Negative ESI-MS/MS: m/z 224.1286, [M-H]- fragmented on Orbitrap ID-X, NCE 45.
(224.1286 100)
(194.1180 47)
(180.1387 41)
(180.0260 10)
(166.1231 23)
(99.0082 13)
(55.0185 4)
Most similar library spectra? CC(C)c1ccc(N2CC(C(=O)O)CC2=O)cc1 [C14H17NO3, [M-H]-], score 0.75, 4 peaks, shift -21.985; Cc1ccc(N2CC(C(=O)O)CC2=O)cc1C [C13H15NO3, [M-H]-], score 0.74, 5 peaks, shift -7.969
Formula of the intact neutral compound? C12H19NO3
Assigned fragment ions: 194.1180 C11H16NO2-; 180.1387 C11H18NO-; 166.1231 C10H16NO-; 99.0082 C4H3O3-; 55.0185 C3H3O-
Rings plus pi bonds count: 4
Compound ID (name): 1-cycloheptyl-5-oxopyrrolidine-3-carboxylic acid
Molecular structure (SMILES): O=C(O)C1CC(=O)N(C2CCCCCC2)C1
